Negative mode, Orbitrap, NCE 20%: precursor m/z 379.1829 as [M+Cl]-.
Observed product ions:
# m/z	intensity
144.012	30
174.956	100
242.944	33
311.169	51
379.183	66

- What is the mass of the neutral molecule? 344.2134
- Which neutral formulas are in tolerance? C15H26F2N6O (-0.3 ppm), C17H32N2O3S (+0.4 ppm), C17H29F5O (-1.0 ppm), C25H28O (-1.5 ppm), C18H25FN6 (+3.0 ppm); 12 CHNOPSFCl formulas within 5 ppm
- Elemental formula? C17H32N2O3S
- Proposed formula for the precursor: C17H32ClN2O3S-
- Assigned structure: CCCCC1CCC(CNC(=O)NCC2CCS(=O)(=O)C2)CC1
